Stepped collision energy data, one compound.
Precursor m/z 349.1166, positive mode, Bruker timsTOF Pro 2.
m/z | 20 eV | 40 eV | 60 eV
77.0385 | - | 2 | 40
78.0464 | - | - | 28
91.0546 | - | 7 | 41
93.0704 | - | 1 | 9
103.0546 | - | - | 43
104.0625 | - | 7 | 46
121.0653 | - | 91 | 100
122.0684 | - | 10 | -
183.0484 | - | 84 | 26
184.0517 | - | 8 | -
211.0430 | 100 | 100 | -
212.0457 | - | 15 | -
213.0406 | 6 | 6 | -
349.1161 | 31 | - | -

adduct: [M+Na]+
formula: C18H18N2O4
smiles: COc1ccc(OC)c(CNC(=O)Cc2noc3ccccc23)c1
